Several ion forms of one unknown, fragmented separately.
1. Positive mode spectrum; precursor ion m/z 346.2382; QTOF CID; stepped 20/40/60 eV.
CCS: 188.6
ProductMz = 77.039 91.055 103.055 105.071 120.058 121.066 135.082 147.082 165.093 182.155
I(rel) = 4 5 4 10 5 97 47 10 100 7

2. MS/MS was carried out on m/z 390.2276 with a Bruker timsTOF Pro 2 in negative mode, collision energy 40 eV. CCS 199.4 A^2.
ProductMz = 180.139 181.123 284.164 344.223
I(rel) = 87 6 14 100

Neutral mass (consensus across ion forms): 345.2309 from 346.2382 as [M+H]+; 345.2294 from 390.2276 as [M+HCOO]-
1. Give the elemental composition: C21H31NO3
2. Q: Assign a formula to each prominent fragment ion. from the [M+HCOO]- precursor, 344.223 C21H30NO3-, 284.164 C18H22NO2-, 181.123 C11H17O2-, 180.139 C11H18NO-
3. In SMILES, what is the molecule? C1CCC2CCCC(C(=O)NC(CCO)c3ccc(OC)cc3)C2C1
